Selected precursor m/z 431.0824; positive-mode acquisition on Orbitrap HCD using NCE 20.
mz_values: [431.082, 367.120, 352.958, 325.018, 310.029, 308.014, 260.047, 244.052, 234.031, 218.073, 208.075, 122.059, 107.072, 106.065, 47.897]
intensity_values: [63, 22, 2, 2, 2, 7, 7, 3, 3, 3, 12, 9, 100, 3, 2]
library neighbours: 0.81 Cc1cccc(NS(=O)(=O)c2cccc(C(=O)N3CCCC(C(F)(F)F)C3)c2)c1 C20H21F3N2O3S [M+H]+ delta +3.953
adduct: [M+H]+
formula: C21H19ClN2O4S
precursor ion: C21H20ClN2O4S+
smiles: COc1ccc(NC(=O)c2ccc(Cl)c(S(=O)(=O)Nc3cccc(C)c3)c2)cc1
